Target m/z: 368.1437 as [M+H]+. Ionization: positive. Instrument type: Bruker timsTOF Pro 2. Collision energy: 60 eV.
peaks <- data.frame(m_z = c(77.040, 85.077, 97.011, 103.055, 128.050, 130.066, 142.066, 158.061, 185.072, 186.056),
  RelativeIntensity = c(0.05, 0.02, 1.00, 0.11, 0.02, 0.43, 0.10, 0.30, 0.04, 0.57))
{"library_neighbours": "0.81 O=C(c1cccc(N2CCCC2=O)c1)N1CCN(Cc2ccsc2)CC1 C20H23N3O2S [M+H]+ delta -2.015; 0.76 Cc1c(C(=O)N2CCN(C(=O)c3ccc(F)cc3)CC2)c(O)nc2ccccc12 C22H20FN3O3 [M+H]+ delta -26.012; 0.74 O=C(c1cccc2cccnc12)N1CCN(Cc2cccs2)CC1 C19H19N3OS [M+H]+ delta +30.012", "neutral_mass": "367.1354", "formula": "C20H21N3O2S", "fragments": "186.056 C11H8NO2+, 185.072 C11H9N2O+, 158.061 C10H8NO+, 142.066 C10H8N+, 130.066 C9H8N+, 97.011 C5H5S+, 77.040 C6H5+", "diagnostic_ions": "77.040 = phenyl", "groups": "amide, tertiary amine, benzene ring, pyridine, piperazine, thiophene", "smiles": "Cc1cccc2c(O)c(C(=O)N3CCN(Cc4cccs4)CC3)cnc12"}
